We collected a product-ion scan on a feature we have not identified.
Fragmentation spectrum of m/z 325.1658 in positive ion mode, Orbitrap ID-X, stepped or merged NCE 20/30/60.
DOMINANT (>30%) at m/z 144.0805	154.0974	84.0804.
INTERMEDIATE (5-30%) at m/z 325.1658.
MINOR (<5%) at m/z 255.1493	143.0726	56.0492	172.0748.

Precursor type [M+H]+; M(neutral) = 325.1658 - 1.0073 = 324.1585 Da.
Note: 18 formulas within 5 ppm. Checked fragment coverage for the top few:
C18H20N4O2 -0.3 ppm, 100%
C9H22FN8O2P -0.7 ppm, 100%
C13H21ClN8 +2.3 ppm, 65%
C15H21FN4O3 -3.8 ppm, 100%
C11H17FN10O +4.4 ppm, 100%
Coverage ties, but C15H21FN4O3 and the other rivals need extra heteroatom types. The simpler C18H20N4O2 is right (-0.3 ppm; RDBE 11).
What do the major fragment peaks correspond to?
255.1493 C16H19N2O+, loss of C2H2N2O
154.0974 C7H12N3O+, loss of C11H9NO
144.0805 C10H10N+, loss of C8H11N3O2
84.0804 C5H10N+, loss of C13H11N3O2; tetrahydropyridinium (piperidine type)
Proposed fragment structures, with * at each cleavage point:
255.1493 *C1CCCCN1C(=O)Cc1c[nH]c2c(C)cccc12
154.0974 *N1CCCCC1c1ncon1
144.0805 *Cc1c[nH]c2c(C)cccc12
84.0804 *C1CCCCN1*
So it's Cc1cccc2c(CC(=O)N3CCCCC3c3ncon3)c[nH]c12, which fits C18H20N4O2.
